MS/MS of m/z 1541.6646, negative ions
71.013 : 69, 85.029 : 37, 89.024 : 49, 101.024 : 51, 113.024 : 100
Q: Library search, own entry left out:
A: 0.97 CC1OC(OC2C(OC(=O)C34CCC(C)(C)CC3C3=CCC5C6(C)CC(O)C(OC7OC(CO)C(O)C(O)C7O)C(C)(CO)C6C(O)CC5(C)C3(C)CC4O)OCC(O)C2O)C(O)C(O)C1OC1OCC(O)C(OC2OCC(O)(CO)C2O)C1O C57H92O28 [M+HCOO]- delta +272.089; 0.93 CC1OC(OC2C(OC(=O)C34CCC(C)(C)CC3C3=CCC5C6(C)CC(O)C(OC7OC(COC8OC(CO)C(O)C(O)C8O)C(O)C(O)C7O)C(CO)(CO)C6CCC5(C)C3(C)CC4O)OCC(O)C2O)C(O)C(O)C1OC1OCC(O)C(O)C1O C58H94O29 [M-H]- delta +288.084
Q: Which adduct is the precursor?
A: [M-H]-
Q: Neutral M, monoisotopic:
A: 1542.6726
Q: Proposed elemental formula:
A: C70H110O37
Q: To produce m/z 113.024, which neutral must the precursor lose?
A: C65H104O34
Q: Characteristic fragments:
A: 113.024 = hexuronic-acid or hexose ring fragment
Q: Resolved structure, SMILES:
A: CC1OC(OC2C(C)OC(OC(=O)C34CCC(C)(C)CC3C3=CCC5C6(C)CCC(OC7OC(C(=O)O)C(O)C(OC8OCC(O)C(O)C8O)C7OC7OC(CO)C(O)C(O)C7O)C(C)(C=O)C6CCC5(C)C3(C)CC4O)C(OC3OC(CO)C(O)C(O)C3O)C2O)C(O)C(O)C1OC1OCC(O)C(O)C1O
Q: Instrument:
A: Orbitrap ID-X
Q: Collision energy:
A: merged NCE 20/45/60
